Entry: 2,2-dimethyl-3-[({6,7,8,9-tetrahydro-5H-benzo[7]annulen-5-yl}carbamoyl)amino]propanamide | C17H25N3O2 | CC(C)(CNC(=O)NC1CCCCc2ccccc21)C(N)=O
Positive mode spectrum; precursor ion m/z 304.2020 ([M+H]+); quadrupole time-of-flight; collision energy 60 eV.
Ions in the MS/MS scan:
strong (>30%): 91.055 100.077 105.071 115.055 116.062 117.071 130.078 145.102
medium (5-30%): 72.082 77.039 103.055 128.062 129.071 143.086
weak (<5%): 79.055 98.061
CCS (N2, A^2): 171.9
